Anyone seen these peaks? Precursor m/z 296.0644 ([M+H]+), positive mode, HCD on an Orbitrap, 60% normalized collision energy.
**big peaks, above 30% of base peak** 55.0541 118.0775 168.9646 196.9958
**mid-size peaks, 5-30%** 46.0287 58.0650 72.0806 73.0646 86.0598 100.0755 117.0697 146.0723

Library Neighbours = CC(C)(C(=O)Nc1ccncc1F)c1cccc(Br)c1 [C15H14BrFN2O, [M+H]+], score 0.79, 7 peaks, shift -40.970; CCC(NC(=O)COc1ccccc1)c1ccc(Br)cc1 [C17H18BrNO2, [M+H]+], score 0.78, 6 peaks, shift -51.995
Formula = C14H18BrNO
Groups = benzene ring; aryl bromide
Smiles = CC1(C)COC(C(C)(C)c2ccc(Br)cc2)=N1
